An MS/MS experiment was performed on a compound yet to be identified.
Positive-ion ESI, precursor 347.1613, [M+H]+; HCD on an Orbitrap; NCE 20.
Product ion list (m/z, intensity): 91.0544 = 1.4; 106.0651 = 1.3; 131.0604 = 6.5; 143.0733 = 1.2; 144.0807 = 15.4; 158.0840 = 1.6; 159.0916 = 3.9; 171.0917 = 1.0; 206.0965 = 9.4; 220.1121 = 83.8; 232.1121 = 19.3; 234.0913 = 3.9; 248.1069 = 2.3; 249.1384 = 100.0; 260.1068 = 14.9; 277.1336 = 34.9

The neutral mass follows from [M+H]+ as 347.1613 - 1.0073 = 346.1540 Da.
With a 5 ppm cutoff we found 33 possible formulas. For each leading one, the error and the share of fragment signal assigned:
C11H19F5N6O -0.1 ppm, 90%
C19H18N6O -0.5 ppm, 100%
C14H18F4N6 +3.2 ppm, 81%
C16H19FN6O2 -3.8 ppm, 99%
Rather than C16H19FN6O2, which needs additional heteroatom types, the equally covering C19H18N6O is selected (-0.5 ppm, RDBE 14).
Working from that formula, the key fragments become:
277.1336 C18H17N2O+, loss of CH2N4
260.1068 C18H14NO+, loss of CH5N5
249.1384 C17H17N2+, loss of C2H2N4O
159.0916 C10H11N2+, loss of C9H8N4O
144.0807 C10H10N+, loss of C9H9N5O
Assign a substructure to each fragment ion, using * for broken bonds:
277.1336 *C(C(=O)NCCc1c[nH]c2ccccc12)c1ccccc1
159.0916 *NCCc1c[nH]c2ccccc12
144.0807 *CCc1c[nH]c2ccccc12
Matched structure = EiM08-18158, C19H18N6O, O=C(NCCc1c[nH]c2ccccc12)C(c1ccccc1)n1cnnn1
